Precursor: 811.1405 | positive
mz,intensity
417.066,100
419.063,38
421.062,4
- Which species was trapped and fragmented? [2M+Na]+
- From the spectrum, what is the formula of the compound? C18H19ClN2O4S
- Formula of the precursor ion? C36H38Cl2N4NaO8S2+
- MS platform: Bruker timsTOF Pro 2
- Collision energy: 40 eV
- Collision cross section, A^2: 279.4
